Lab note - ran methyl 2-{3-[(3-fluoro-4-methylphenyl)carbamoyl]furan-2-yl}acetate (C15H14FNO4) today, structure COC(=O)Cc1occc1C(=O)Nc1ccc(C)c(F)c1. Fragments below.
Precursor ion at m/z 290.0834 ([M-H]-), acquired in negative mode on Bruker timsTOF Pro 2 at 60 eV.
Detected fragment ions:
+++ above 30% of base peak:
79.019 [C5H3O-]
++ 5-30%:
78.011 [C5H2O-]; 95.014 [C5H3O2-]; 105.023 [C6H3NO-]; 107.014; 124.055 [C7H7FN-]; 125.041; 202.067 [C12H9FNO-]
+ below 5%:
104.051 [C7H6N-]; 114.037; 124.016 [C6H4O3-]; 133.046; 148.057; 172.058 [C11H7FN-]; 173.068; 174.071 [C11H9FN-]
CCS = 163.9
